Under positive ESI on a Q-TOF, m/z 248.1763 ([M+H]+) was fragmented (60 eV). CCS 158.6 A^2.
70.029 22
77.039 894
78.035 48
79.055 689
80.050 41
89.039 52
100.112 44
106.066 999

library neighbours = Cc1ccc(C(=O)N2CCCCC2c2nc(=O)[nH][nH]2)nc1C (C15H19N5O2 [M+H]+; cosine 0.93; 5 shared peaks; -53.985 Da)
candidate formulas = C14H21N3O (+2.3 ppm), C11H22FN3O2 (-2.4 ppm), C12H26NO2P (-4.4 ppm), C13H26ClNO (-5.1 ppm), C7H18FN9 (+8.5 ppm)
formula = C14H21N3O
fragments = 106.066 C7H8N+, 100.112 C6H14N+, 89.039 C7H5+, 80.050 C5H6N+, 79.055 C6H7+, 78.035 C5H4N+, 77.039 C6H5+
groups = urea; pyridine; pyrrolidine
smiles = Cc1cccc(CNC(=O)N2C(C)CCC2C)n1
